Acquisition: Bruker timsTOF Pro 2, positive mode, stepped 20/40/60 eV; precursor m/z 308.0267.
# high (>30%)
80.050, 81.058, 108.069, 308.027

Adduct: [M+H]+
Neutral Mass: 307.0182
Formula: C13H10ClN3O2S
Precursor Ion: C13H11ClN3O2S+
Fragments: 108.069 C6H8N2+, 80.050 C5H6N+
Smiles: Cc1cc(NS(=O)(=O)c2ccc(C#N)c(Cl)c2)ccn1
